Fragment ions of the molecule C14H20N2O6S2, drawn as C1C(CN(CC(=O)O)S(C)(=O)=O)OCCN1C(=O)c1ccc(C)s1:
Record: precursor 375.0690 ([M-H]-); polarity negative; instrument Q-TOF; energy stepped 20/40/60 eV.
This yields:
strong (>30%): 78.987 [CH3O2S-] 297.092 [C13H17N2O4S-] 375.069 [C14H19N2O6S2-]
medium (5-30%): 63.964 [O2S-] 97.012 [C5H5S-] 108.013 [C2H6NO2S-]
Ion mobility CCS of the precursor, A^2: 182.6
